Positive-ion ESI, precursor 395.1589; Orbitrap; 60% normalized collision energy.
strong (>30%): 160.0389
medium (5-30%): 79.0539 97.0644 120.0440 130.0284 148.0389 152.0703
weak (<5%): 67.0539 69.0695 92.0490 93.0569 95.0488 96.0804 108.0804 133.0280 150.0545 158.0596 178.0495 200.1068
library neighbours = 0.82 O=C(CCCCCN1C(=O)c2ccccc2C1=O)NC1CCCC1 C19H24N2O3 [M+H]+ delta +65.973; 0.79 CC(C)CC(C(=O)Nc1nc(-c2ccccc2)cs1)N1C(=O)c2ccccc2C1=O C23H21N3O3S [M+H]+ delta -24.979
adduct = [M+H]+
neutral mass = 394.1529
candidate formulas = C22H22N2O5 (-3.2 ppm), C25H24ClFO (+4.2 ppm), C13H24F2N8S2 (-4.4 ppm), C15H22N8O3S (-4.9 ppm); 70 CHNOPSFCl formulas within 5 ppm
formula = C22H22N2O5
fragments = 160.0389 C9H6NO2+; 152.0703 C8H10NO2+; 148.0389 C8H6NO2+; 130.0284 C8H4NO+; 120.0440 C7H6NO+; 97.0644 C6H9O+; 79.0539 C6H7+; 69.0695 C5H9+
smiles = COC(=O)c1ccc(NC(=O)CCCCCN2C(=O)c3ccccc3C2=O)cc1
